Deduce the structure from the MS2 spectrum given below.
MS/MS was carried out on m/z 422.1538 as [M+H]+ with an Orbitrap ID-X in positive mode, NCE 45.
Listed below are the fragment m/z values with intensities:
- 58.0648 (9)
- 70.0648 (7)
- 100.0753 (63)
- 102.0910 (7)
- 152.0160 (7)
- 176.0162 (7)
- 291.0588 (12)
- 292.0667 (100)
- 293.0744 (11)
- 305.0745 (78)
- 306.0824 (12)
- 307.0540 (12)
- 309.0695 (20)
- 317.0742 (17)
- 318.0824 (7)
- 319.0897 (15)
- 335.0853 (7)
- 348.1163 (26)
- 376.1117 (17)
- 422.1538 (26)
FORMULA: C23H23N3O3S
GROUPS: tertiary amine; benzene ring; pyridine; morpholine; thiophene
NAME: Foliglurax
SMILES: C1COCCN1CCCc1ccc2oc(-c3cc4sccc4cn3)cc(=NO)c2c1
